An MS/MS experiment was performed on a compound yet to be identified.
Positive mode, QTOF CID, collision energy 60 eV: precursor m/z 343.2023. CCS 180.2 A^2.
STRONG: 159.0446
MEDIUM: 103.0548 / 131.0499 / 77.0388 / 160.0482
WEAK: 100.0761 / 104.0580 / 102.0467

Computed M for [M+H]+: 343.2023 - 1.0073 = 342.1950
Taking C20H26N2O3 from the 40 candidates at 10 ppm (+2.0 ppm error, RDBE 9).
Explaining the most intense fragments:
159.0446 C10H7O2+, loss of C10H20N2O
131.0499 C9H7O+, loss of C11H20N2O2
103.0548 C8H7+, loss of C12H20N2O3
77.0388 C6H5+, loss of C14H22N2O3; phenyl
Substructure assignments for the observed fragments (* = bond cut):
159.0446 *C(=O)c1c(C)oc2ccccc12
131.0499 *c1c(C)oc2ccccc12
The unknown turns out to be 4-{[(3R)-1-(2-methyl-1-benzofuran-3-carbonyl)piperidin-3-yl]methyl}morpholine; its formula is C20H26N2O3 and its SMILES is Cc1oc2ccccc2c1C(=O)N1CCCC(CN2CCOCC2)C1.
